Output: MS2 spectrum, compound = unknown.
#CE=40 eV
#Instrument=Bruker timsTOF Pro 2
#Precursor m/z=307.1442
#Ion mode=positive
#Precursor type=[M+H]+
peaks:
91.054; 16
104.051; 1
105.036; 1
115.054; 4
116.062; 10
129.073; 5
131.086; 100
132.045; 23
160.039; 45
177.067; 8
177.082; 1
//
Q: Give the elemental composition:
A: C19H18N2O2
Q: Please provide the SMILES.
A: C1CC(NC(=O)c2cccc3c2CNC3=O)c2ccc(C)cc21
